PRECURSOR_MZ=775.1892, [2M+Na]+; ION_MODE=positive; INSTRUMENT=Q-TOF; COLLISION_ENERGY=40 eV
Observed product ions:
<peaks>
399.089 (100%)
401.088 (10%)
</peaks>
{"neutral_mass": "376.0994", "formula": "C20H16N4O2S"}
